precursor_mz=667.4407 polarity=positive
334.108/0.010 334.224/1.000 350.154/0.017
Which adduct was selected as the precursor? [2M+H]+
Uncharged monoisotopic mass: 333.2165
What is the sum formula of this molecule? C17H27N5O2
Write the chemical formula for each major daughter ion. 334.224 C17H28N5O2+
Unsaturation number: 7
MS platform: Bruker timsTOF Pro 2
Collision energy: 20 eV
Collision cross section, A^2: 257.6
